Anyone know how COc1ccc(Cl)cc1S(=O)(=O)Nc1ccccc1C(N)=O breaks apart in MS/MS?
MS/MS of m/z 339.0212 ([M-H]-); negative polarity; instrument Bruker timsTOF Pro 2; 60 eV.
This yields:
m=91.0431 i=13 C6H5N-
m=92.0507 i=17 C6H6N-
m=111.0002 i=8 C6H4Cl-
m=117.0459 i=61 C7H5N2-
m=126.0347 i=10
m=141.9828 i=14
m=152.0503 i=12
m=167.9859 i=9
m=178.0303 i=7
m=180.0458 i=100
m=190.0192 i=8
m=200.0269 i=12
m=216.0220 i=99
m=225.0231 i=7
m=241.0178 i=16
m=279.9832 i=10 C12H7ClNO3S-
Ion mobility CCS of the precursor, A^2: 168.6
